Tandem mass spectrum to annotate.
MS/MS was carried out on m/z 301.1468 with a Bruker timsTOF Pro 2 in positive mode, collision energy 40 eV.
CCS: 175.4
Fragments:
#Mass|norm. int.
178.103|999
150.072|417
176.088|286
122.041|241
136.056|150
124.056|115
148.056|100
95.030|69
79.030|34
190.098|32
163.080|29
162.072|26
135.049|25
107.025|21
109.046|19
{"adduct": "[M+H]+", "formula": "C16H17FN4O", "rdbe": "10", "groups": "amide; aniline nitrogen; benzene ring; piperidine; aryl fluoride", "smiles": "O=C(NC1CCCN(c2cccc(F)c2)C1)c1cnccn1"}
